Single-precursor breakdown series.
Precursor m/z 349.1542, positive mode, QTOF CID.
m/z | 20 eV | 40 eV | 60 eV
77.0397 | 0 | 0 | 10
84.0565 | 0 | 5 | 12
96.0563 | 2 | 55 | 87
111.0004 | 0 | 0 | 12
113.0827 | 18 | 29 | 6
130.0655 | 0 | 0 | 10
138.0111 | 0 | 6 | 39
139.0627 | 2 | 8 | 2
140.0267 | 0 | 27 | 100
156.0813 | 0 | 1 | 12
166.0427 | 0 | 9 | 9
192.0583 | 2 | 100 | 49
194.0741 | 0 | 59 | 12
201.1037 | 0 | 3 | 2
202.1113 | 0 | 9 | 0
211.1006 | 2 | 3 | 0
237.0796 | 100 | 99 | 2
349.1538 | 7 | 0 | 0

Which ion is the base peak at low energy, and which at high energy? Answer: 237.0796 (C12H14ClN2O+) and 140.0267 (C7H7ClN+), respectively.
1. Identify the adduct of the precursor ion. [M+H]+
2. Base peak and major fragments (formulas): 237.0796 C12H14ClN2O+, 194.0741 C11H13ClN+, 192.0583 C11H11ClN+, 156.0813 C11H10N+, 140.0267 C7H7ClN+, 138.0111 C7H5ClN+, 130.0655 C9H8N+, 113.0827 C4H9N4+
3. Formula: C16H21ClN6O
4. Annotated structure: Cc1n[nH]c(CNC(=O)NCC2CCN(c3ccccc3Cl)C2)n1
